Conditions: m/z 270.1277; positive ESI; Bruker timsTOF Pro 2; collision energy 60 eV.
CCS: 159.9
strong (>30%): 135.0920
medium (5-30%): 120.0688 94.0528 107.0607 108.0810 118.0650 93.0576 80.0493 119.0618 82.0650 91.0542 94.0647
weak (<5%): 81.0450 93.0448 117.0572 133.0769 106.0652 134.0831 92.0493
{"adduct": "[M+H]+", "precursor_ion": "C12H20N3O2S+", "formula": "C12H19N3O2S", "rdbe": "5", "groups": "sulfonamide; imidazole", "name": "N-({5H,6H,7H,8H-imidazo[1,2-a]pyridin-2-yl}methyl)-N-methylcyclopropanesulfonamide", "smiles": "CN(Cc1cn2c(n1)CCCC2)S(=O)(=O)C1CC1"}
